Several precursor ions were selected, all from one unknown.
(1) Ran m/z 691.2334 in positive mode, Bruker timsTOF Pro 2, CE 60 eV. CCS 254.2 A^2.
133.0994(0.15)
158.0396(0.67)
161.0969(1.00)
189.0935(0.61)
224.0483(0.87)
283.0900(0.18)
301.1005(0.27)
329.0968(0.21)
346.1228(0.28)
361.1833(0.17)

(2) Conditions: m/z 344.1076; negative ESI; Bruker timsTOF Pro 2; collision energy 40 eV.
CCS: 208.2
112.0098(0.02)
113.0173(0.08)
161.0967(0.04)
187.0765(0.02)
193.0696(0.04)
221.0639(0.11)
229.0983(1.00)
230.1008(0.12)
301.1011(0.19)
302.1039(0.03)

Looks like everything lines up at 345.1131 from 691.2334 as [2M+H]+, 345.1149 from 344.1076 as [M-H]- neutral.
- what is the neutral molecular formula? C17H19N3O3S
- What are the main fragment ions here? from the [M-H]- precursor, 301.1011 C16H17N2O2S-; 161.0967 C11H13O-; 113.0173 C4H5N2S-
- Suggested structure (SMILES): CC1CC1c1ccc(C2CC2C(=O)Nc2nc(CC(N)=O)cs2)o1
